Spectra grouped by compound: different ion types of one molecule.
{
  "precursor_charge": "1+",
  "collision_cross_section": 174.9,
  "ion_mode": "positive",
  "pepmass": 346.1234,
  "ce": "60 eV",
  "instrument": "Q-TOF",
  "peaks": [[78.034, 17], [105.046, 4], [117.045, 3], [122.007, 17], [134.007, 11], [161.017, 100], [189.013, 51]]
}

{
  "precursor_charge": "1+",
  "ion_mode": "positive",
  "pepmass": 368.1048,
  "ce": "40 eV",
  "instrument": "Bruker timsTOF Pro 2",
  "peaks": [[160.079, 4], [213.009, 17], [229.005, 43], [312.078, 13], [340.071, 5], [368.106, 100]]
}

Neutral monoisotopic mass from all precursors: 345.1161 from 346.1234 as [M+H]+; 345.1156 from 368.1048 as [M+Na]+.
Question: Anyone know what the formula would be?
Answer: C17H19N3O3S
Question: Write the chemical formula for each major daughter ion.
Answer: from the [M+H]+ precursor, 189.013 C9H5N2OS+; 161.017 C8H5N2S+; 78.034 C5H4N+
Question: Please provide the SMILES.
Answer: CCOC(=O)C1(C)CCCN1C(=O)c1csc(-c2ccccn2)n1
Question: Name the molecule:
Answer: ethyl 2-methyl-1-[2-(pyridin-2-yl)-1,3-thiazole-4-carbonyl]pyrrolidine-2-carboxylate
